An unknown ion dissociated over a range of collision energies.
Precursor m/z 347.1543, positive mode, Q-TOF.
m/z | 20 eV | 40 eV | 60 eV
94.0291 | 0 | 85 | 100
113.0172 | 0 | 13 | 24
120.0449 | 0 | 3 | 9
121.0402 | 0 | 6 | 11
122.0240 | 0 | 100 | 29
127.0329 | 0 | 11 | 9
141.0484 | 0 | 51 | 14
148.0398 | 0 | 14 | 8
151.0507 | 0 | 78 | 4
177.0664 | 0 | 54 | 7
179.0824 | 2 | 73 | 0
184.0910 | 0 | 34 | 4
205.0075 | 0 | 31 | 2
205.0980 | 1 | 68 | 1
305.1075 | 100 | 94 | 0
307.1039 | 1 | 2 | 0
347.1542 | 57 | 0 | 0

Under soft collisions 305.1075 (C14H17N4O2S+) leads; under hard collisions 94.0291 (C5H4NO+) leads.
1. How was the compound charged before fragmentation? [M+H]+
2. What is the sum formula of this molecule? C17H22N4O2S
3. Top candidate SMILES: CC(C)Oc1cccc(C(=O)N2CCCN(c3nccs3)CC2)n1
4. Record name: 1-[6-(propan-2-yloxy)pyridine-2-carbonyl]-4-(1,3-thiazol-2-yl)-1,4-diazepane
